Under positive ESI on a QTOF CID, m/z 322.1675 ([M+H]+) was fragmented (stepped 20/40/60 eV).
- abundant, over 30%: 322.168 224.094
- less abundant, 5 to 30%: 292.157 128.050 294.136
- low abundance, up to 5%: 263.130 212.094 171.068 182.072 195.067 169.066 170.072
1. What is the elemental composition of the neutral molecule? C18H19N5O
2. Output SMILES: c1ccc(-c2cc(N3CCC4(CCO4)CC3)n3ncnc3n2)cc1
